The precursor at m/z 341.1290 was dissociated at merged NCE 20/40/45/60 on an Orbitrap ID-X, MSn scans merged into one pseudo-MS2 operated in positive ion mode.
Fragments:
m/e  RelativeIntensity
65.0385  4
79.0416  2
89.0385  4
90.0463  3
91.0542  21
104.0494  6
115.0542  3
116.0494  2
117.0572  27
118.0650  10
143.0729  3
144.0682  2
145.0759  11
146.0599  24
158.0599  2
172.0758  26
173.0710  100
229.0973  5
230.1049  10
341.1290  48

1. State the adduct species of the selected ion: [M+H]+
2. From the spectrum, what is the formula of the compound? C19H17FN2O3
3. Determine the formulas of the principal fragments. 173.0710 C10H9N2O+; 146.0599 C9H8NO+; 145.0759 C9H9N2+; 117.0572 C8H7N+; 91.0542 C7H7+
4. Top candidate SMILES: CC(Oc1ccccc1F)C(=O)NCc1cncc(-c2ccco2)c1
